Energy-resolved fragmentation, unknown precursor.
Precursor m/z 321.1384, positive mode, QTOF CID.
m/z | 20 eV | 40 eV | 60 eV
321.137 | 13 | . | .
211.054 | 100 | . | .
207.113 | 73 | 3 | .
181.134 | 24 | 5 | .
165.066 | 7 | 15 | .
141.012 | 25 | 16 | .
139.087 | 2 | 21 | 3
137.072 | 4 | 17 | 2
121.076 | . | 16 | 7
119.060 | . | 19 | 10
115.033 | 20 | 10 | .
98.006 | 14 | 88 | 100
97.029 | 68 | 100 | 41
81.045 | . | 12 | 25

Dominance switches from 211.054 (C9H11N2O2S+) to 98.006 (C4H4NS+) across the collision energy range.
Which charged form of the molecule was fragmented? [M+H]+. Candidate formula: C15H20N4O2S. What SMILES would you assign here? CC(C)n1cc(C2OCCC2C(=O)NCc2nccs2)cn1.
